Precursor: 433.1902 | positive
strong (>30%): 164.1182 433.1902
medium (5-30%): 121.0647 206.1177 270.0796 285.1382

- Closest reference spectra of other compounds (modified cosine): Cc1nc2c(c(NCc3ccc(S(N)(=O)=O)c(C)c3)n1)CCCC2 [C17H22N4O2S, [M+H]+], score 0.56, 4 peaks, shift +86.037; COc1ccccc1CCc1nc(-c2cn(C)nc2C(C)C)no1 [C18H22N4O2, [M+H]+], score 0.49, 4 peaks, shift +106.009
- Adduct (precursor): [M+H]+
- Provide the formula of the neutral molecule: C21H28N4O4S
- For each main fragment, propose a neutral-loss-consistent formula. 285.1382 C12H21N4O2S+, 270.0796 C12H16NO4S+, 206.1177 C12H16NO2+, 164.1182 C9H14N3+, 121.0647 C8H9O+
- Translate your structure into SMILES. c1(N2CCN(S(=O)(=O)CCCNC(=O)Cc3ccc(OC)cc3)CC2)ccccn1
- Instrument: Orbitrap ID-X
- CE: 20% (normalized)
